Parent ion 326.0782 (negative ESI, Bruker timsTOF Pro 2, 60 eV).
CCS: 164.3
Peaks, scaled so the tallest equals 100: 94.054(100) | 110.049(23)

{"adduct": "[M-H]-", "candidate_formulas": "C14H15F2N3O2S (+0.5 ppm), C22H11F2N (-1.5 ppm), C9H18FN5O3S2 (+6.0 ppm); 71 CHNOPSFCl formulas within 10 ppm", "formula": "C14H15F2N3O2S", "precursor_ion": "C14H14F2N3O2S-", "groups": "aniline nitrogen, sulfonamide, benzene ring, pyrazole, aryl fluoride", "smiles": "Cc1n[nH]c(C)c1S(=O)(=O)N1CCCc2cc(F)c(F)cc21"}
